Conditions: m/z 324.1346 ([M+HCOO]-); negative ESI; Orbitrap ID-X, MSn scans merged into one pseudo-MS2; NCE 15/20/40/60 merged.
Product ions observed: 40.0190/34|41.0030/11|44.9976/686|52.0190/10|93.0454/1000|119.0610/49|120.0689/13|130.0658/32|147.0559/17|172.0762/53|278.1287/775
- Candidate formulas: C12H17F4N3 (+1.9 ppm), C17H17N3O (-2.7 ppm), C10H14FN9 (+2.8 ppm); 7 CHNOPSFCl formulas within 5 ppm
- what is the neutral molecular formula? C17H17N3O
- Which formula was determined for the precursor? C18H18N3O3-
- In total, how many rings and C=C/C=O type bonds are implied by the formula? 11
- Which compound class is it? Indoles and derivatives / N-alkylindoles
- Detected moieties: ketone, benzene ring, indole, imidazole
- Connectivity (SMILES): Cn1cc(C(=O)C2CCc3nc[nH]c3C2)c2ccccc21
- Identified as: Ramosetron
